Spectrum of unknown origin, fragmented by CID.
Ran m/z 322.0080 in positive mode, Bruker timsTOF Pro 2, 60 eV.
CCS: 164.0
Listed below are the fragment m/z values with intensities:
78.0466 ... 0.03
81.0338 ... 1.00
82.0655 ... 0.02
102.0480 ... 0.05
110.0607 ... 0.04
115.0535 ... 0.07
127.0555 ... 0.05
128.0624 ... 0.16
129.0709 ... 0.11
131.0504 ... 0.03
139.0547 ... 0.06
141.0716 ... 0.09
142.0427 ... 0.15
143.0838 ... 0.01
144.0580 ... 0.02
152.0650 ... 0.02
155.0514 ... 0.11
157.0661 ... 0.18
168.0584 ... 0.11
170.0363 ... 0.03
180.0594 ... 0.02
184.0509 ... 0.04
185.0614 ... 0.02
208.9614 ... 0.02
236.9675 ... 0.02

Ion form [M+H-H2O]+; neutral M computed as 322.0080 + 17.0033 = 339.0113.
Allowing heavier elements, C14H14BrNO4 fits at +2.0 ppm (RDBE 8).
Peak-by-peak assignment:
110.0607 C6H8NO+, loss of C8H5BrO2
81.0338 C5H5O+, loss of C9H8BrNO2
Give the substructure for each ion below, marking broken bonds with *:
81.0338 *Cc1ccco1
Record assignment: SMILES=O=C(COc1ccc(Br)cc1CO)NCc1ccco1; formula=C14H14BrNO4
